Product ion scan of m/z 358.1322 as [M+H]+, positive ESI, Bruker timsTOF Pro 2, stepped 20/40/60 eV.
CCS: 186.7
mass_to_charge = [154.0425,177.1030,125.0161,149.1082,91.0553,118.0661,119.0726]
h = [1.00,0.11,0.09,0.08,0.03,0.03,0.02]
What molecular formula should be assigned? C19H20ClN3O2. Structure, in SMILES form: Cc1c(Cl)cccc1NCC(=O)N1c2ccccc2NC(=O)C1(C)C.
